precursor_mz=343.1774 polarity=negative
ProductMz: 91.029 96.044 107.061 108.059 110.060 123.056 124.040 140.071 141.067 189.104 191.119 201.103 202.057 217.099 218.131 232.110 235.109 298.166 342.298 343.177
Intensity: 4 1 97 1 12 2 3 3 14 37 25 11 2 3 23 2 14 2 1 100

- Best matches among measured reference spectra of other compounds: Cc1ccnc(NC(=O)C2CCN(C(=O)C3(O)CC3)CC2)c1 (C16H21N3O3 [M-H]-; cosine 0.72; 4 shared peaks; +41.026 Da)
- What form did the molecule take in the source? [M-H]-
- Suggest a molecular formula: C18H24N4O3
- Substructures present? amide, lactam, pyridine, piperidine
- Canonical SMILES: Cc1cccc(NC(=O)C2CCCN(C(=O)C3CCCC(=O)N3)C2)n1
- Which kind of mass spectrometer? Bruker timsTOF Pro 2
- Which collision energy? stepped 20/40/60 eV
- CCS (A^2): 196.7
